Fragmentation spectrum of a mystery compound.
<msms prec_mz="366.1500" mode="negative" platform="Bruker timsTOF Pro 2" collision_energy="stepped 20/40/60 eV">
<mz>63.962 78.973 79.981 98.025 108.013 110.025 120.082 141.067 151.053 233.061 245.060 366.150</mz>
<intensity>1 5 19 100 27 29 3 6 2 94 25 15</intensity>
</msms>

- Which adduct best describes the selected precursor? [M-H]-
- Molecular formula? C17H25N3O4S
- 2D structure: CCS(=O)(=O)NCCNC(=O)C1CC(=O)N(c2cccc(C)c2C)C1
